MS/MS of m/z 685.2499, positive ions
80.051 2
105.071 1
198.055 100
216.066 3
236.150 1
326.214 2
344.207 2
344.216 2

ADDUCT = [2M+H]+
NEUTRAL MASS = 342.1216
FORMULA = C18H18N2O5
PRECURSOR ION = C36H37N4O10+
FRAGMENTS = 198.055 C12H8NO2+
SMILES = c1cncc(Oc2ccc(C(=O)N3CCOCC3CC(=O)O)cc2)c1
INSTRUMENT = Bruker timsTOF Pro 2
COLLISION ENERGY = 60 eV
CCS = 250.4
